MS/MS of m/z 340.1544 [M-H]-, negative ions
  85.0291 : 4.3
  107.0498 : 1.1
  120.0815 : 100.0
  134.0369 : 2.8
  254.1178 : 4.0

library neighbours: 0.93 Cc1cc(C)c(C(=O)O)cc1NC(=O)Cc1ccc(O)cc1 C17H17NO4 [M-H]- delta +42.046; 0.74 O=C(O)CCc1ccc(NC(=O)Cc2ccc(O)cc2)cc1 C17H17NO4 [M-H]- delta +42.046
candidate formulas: C13H20FN7O3 (+1.5 ppm), C20H23NO4 (-3.0 ppm), C16H19N7O2 (+4.8 ppm); 20 CHNOPSFCl formulas within 5 ppm
formula: C20H23NO4
fragments: 254.1178 C16H16NO2-, 120.0815 C8H10N-, 85.0291 C4H5O2-
class: Benzenoids > Benzene and substituted derivatives > Phenoxyacetic acid derivatives
groups: carboxylic acid; amide; benzene ring
smiles: Cc1cc(C)cc(NC(=O)Cc2ccc(OC(C)(C)C(=O)O)cc2)c1
name: Efaproxiral
instrument: Orbitrap ID-X
collision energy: NCE 60
